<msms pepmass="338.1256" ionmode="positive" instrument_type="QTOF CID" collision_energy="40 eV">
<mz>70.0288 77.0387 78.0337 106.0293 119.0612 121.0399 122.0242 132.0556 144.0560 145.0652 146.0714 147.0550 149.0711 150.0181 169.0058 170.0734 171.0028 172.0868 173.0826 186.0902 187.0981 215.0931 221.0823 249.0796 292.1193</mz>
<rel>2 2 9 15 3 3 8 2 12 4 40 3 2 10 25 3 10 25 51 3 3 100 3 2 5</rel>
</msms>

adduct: [M+H]+
neutral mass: 337.1175
precursor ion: C17H16N5O3+
fragments: 215.0931 C11H11N4O+; 173.0826 C9H9N4+; 172.0868 C10H10N3+; 146.0714 C8H8N3+; 106.0293 C6H4NO+
formula: C17H15N5O3
rdbe: 13
groups: carboxylic acid, amide, aniline nitrogen, nitrile, pyridine, piperazine
name: 5-[4-(3-cyanopyridin-2-yl)piperazine-1-carbonyl]pyridine-2-carboxylic acid
smiles: N#Cc1cccnc1N1CCN(C(=O)c2ccc(C(=O)O)nc2)CC1
